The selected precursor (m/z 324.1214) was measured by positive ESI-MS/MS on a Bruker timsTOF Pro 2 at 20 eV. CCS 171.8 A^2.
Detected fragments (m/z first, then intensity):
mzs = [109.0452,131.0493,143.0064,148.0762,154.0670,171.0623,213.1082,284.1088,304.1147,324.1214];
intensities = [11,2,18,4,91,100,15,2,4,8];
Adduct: [M+H]+
Fragments: 304.1147 C17H16F2NO2+; 148.0762 C9H10NO+; 109.0452 C7H6F+
Neutral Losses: FH (hydrogen fluoride) to 304.1147
Formula: C17H16F3NO2
Rdbe: 9
Name: N-{1-[3-(difluoromethoxy)phenyl]ethyl}-2-(3-fluorophenyl)acetamide
Smiles: CC(NC(=O)Cc1cccc(F)c1)c1cccc(OC(F)F)c1
